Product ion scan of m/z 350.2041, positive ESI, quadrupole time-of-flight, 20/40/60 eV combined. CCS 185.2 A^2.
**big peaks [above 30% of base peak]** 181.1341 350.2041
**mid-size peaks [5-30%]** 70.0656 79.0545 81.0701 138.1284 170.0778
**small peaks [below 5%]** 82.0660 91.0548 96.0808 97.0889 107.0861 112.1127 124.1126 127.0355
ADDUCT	[M+H]+
PRECURSOR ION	C19H26F2N3O+
FORMULA	C19H25F2N3O
RDBE	8
SMILES	CN1C2CCCC1CC(NC(=O)NC1CC1c1cccc(F)c1F)C2
